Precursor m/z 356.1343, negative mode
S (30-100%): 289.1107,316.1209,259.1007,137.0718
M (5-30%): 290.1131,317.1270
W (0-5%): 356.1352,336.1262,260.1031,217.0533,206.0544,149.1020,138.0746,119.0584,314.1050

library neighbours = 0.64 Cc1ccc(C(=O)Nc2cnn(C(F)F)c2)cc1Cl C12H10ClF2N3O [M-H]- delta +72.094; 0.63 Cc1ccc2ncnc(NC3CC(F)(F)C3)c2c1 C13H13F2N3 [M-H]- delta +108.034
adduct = [M-H]-
neutral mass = 357.1413
candidate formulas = C15H18F3N5O2 (+0.9 ppm), C10H19ClF3N9 (+3.3 ppm), C15H21F2N5OS (-5.4 ppm); 64 CHNOPSFCl formulas within 10 ppm
formula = C15H18F3N5O2
neutral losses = FH (hydrogen fluoride) to 336.1262
groups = amide, pyrazole, trifluoromethyl
smiles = Cc1nn(CC(F)(F)F)cc1C(=O)NCC1CCOC1c1cn[nH]c1
instrument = Bruker timsTOF Pro 2
collision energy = 20 eV
ccs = 177.6
